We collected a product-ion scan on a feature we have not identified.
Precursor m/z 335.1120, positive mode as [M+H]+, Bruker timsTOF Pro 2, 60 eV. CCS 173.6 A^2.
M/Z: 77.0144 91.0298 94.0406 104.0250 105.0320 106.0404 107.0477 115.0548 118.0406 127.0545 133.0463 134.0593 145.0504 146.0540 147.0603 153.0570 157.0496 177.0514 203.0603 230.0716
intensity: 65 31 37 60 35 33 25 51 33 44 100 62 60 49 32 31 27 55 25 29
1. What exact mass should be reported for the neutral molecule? 334.1041
2. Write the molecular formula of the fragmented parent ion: C16H14F3N4O+
3. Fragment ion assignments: 230.0716 C15H8N3+; 177.0514 C11H7F2+; 145.0504 C7H5N4+; 127.0545 C10H7+; 106.0404 C5H4N3+
4. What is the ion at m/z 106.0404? C5H4N3+
5. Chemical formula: C16H13F3N4O
6. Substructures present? alcohol; aniline nitrogen; nitrile; benzene ring; pyrrolidine; trifluoromethyl
7. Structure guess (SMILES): N#Cc1cnc(N2CC(O)CC2c2ccccc2C(F)(F)F)cn1
